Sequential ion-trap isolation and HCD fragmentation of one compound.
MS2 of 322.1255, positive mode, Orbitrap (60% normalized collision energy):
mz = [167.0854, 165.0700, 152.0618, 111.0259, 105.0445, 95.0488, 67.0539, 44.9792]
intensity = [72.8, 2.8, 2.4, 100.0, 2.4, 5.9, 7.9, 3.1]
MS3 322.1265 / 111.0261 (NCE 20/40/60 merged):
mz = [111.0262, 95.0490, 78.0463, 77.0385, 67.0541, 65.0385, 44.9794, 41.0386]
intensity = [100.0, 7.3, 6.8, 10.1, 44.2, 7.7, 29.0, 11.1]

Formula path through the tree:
C20H20NOS+, minus C14H13NO gives C6H7S+
Adduct	[M+H]+
Formula	C20H19NOS
Name	2-[1,1'-biphenyl]-4-yl-N-[2-(2-thienyl)ethyl]acetamide
Smiles	O=C(Cc1ccc(-c2ccccc2)cc1)NCCc1cccs1
